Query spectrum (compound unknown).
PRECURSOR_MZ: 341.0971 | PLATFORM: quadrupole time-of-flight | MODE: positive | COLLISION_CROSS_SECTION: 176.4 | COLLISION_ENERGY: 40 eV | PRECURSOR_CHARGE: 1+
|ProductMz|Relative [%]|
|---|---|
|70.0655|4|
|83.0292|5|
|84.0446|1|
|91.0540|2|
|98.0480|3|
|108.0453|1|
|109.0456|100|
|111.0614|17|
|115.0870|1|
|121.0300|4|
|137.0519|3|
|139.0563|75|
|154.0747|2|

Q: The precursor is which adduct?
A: [M+H]+
Q: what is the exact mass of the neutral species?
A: 340.0893
Q: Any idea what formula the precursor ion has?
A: C15H18FN2O4S+
Q: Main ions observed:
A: 139.0563 C8H8FO+; 111.0614 C7H8F+; 109.0456 C7H6F+; 98.0480 C4H6N2O+; 83.0292 C5H4F+
Q: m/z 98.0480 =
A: C4H6N2O+
Q: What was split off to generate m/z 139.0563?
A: C7H10N2O3S
Q: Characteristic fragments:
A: 109.0456 = fluorobenzyl; 91.0540 = benzyl/tropylium
Q: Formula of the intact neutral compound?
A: C15H17FN2O4S
Q: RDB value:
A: 8
Q: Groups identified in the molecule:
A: amide; methoxy; benzene ring; aryl fluoride
Q: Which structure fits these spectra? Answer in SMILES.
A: COc1ccc(F)cc1CS(=O)C(C)C(=O)Nc1cc(C)no1
